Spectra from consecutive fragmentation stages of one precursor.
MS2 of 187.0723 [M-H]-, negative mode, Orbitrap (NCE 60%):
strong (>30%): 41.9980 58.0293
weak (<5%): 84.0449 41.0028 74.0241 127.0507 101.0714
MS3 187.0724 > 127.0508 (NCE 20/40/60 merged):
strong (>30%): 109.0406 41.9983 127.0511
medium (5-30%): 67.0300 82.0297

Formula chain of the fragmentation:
C7H11N2O4- -(C2H4O2)-> C5H7N2O2-
- What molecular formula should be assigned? C7H12N2O4
- Compound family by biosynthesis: Amino acids and Peptides / Small peptides / Dipeptides
- Canonical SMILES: CC(=O)NC(CCC(N)=O)C(=O)O
- Title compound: N-Acetyl-L-glutamine
- Reported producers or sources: Caenorhabditis elegans
